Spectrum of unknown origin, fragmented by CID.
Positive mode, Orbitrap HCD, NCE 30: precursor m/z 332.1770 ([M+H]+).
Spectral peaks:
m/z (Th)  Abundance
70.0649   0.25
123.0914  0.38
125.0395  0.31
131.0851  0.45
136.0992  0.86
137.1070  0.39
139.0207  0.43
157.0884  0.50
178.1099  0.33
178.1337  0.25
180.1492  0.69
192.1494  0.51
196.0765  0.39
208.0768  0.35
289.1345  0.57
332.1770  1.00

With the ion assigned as [M+H]+, the free molecule has mass 332.1770 - 1.0073 = 331.1697.
How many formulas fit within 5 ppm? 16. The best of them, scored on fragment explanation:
C18H22FN3O2 +0.4 ppm, 93%
C11H22FN9S -1.7 ppm, 84%
C13H23ClFN7 +2.9 ppm, 93%
C15H23F2N3O3 -3.1 ppm, 87%
C18H22FN3O2 and C13H23ClFN7 tie on the fragments. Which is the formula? C18H22FN3O2 (+0.4 ppm, RDBE 9).
Which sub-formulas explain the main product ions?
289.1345 C16H18FN2O2+, loss of C2H5N
196.0765 C10H11FNO2+, loss of C8H12N2
192.1494 C11H18N3+, loss of C7H5FO2
180.1492 C10H18N3+, loss of C8H5FO2
157.0884 C11H11N+, loss of C7H12FN2O2
137.1070 C8H13N2+, loss of C10H10FNO2
136.0992 C8H12N2+, loss of C10H11FNO2
Here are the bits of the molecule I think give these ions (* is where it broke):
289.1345 *CCC(C*)N1CCN(C(=O)COc2ccc(F)cc2)CC1
180.1492 *N1CCN(C2CCC(C#N)C2)CC1
Correct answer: N#CC1CCC(N2CCN(C(=O)COc3ccc(F)cc3)CC2)C1 with formula C18H22FN3O2
